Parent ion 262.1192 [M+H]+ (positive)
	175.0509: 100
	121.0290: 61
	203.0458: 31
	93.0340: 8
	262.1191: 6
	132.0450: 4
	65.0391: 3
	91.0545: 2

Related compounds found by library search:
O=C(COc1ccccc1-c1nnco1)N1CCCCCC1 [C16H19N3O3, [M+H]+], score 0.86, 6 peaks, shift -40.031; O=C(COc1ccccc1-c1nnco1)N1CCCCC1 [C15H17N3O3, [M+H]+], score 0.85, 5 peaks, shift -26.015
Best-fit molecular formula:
C13H15N3O3
Fragment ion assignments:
203.0458 C10H7N2O3+, 175.0509 C9H7N2O2+, 132.0450 C8H6NO+, 93.0340 C6H5O+
Library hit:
2-[2-(1,3,4-oxadiazol-2-yl)phenoxy]-N-propylacetamide
SMILES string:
CCCNC(=O)COc1ccccc1-c1nnco1
Which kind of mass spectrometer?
Bruker timsTOF Pro 2
Which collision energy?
20/40/60 eV combined
Collision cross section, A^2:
156.3
